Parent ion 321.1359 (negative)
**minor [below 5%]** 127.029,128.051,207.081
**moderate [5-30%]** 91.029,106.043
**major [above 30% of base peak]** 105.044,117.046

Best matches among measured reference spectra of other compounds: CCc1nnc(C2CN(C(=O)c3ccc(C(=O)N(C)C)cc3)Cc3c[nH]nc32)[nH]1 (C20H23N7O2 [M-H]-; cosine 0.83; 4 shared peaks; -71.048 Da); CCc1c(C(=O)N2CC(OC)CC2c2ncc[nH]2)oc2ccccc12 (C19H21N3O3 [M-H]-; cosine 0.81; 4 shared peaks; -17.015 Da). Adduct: [M-H]-. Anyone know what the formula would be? C18H18N4O2. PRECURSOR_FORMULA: C18H17N4O2-. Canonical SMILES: COC1CC(c2ncc[nH]2)N(C(=O)c2ccc3ncccc3c2)C1. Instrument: Bruker timsTOF Pro 2. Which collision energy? 60 eV. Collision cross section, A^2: 176.6.
